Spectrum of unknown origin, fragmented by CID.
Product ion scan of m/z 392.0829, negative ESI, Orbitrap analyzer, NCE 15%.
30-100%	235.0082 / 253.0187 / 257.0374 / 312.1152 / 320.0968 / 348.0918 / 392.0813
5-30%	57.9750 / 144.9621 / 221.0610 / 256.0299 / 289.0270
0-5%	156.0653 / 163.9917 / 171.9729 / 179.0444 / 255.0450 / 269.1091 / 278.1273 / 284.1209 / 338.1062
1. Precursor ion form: [M-H]-
2. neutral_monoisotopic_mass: 393.0914
3. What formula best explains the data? C18H20ClN3O3S
4. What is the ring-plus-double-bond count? 10
5. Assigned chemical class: Organic acids and derivatives > Carboxylic acids and derivatives > Amino acids, peptides, and analogues
6. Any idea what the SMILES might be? CC(C)CC(NC(=O)c1nc(SCc2ccccc2)ncc1Cl)C(=O)O
